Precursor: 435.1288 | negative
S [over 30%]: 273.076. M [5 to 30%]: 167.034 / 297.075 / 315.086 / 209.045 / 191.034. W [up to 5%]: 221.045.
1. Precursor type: [M-H]-
2. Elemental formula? C21H24O10
3. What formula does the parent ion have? C21H23O10-
4. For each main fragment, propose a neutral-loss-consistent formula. 315.086 C17H15O6-, 297.075 C17H13O5-, 273.076 C15H13O5-, 209.045 C10H9O5-, 167.034 C8H7O4-
5. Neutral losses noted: C6H10O5 (an anhydrohexose) to 273.076
6. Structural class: Flavonoids / Flavonoid glycosides
7. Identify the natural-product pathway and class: Shikimates and Phenylpropanoids; Flavonoids
8. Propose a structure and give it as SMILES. O=C(CCc1ccc(O)cc1)c1c(O)cc(OC2OC(CO)C(O)C(O)C2O)cc1O
9. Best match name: Trilobatin
10. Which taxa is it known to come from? Lithocarpus polystachyus, Lithocarpus litseifolius, Lithocarpus pachyphyllus, among others
11. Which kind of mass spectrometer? Orbitrap ID-X
12. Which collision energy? NCE 30
